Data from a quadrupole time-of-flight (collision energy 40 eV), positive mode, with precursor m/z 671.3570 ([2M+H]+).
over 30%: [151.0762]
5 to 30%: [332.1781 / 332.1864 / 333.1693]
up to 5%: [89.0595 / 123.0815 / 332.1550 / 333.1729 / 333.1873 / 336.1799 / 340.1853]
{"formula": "C18H26ClN3O", "groups": "tertiary amine, urea, benzene ring, pyrrolidine, aryl chloride", "smiles": "C1(CN2CCCC2)CCN(C(=O)NCCc2cccc(Cl)c2)C1"}
